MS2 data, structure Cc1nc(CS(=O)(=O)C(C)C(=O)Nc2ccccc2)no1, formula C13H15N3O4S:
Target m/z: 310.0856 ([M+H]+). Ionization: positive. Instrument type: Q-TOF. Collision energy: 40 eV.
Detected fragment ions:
# strong (over 30%)
93.0574 [C6H7N+] 94.0653 [C6H8N+] 97.0397 [C4H5N2O+] 105.0696 120.0812 [C8H10N+] 130.0656 [C9H8N+] 131.0730 [C9H9N+] 148.0764 [C9H10NO+] 149.0830
# medium (5 to 30%)
77.0389 [C6H5+] 83.0601 91.0543 104.0621 120.0447 [C7H6NO+] 145.0040 147.0234
